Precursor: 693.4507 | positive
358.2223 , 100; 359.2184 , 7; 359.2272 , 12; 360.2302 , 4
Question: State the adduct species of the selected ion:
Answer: [2M+Na]+
Question: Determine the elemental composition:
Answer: C17H29N5O2
Question: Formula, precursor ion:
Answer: C34H58N10NaO4+
Question: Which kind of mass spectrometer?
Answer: Bruker timsTOF Pro 2
Question: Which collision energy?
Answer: 20 eV
Question: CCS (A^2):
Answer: 258.1
